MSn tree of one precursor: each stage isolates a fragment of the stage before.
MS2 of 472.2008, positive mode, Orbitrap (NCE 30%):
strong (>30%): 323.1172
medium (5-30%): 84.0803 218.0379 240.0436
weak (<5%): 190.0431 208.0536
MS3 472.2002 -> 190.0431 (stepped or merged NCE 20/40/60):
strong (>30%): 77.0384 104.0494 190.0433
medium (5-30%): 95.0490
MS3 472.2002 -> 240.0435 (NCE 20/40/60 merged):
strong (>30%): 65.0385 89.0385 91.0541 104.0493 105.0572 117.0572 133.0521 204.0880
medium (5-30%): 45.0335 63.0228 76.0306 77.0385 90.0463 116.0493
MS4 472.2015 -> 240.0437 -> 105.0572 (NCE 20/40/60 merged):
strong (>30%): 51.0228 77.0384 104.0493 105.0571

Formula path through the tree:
C23H30N5O4S+ -(C14H20N2O)-> C9H10N3O3S+ -(C2H3N2O3S)-> C7H7N+
Adduct: [M+H]+
Formula: C23H29N5O4S
Smiles: c1cccc(CC)c1NC(=O)C1CCCCN1S(=O)(=O)c1ccc2c(c1)nnn2CCOC
Name: N-(2-ethylphenyl)-1-{[1-(2-methoxyethyl)-1H-1,2,3-benzotriazol-5-yl]sulfonyl}piperidine-2-carboxamide
